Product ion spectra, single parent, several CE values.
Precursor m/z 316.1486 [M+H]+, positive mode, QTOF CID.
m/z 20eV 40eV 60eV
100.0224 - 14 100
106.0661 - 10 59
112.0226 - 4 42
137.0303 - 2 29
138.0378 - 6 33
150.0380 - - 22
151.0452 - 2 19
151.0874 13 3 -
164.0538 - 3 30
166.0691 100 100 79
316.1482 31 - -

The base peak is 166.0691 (C9H12NS+) when the collision energy is low and 100.0224 (C4H6NS+) when it is high.
1. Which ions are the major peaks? 166.0691 C9H12NS+, 164.0538 C9H10NS+, 151.0874 C8H11N2O+, 151.0452 C8H9NS+, 150.0380 C8H8NS+, 138.0378 C7H8NS+, 137.0303 C7H7NS+, 112.0226 C5H6NS+
2. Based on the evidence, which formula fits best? C17H21N3OS
3. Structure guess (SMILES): Cc1csc(C2(NC(=O)CCc3ccncc3)CCCC2)n1
